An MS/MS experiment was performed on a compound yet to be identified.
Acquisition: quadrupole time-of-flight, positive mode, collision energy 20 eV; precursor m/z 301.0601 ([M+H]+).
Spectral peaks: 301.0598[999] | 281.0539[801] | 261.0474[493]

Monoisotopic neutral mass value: 300.0522. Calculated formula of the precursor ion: C13H9F4N2O2+. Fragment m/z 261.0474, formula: C13H7F2N2O2+. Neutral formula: C13H8F4N2O2. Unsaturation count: 9. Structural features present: amide; phenol; benzene ring; pyridine; trifluoromethyl; aryl fluoride. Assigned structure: O=C(Nc1ccc(O)cc1F)c1cccnc1C(F)(F)F.
